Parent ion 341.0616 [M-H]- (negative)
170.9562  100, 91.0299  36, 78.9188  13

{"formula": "C13H19BrN4O2", "fragments": "170.9562 C5H4BrN2-, 91.0299 C5H3N2-, 78.9188 Br-", "smiles": "CC(CN1CCOCC1)NC(=O)Nc1ccncc1Br", "instrument": "Bruker timsTOF Pro 2", "collision_energy": "40 eV", "ccs": "173.3"}
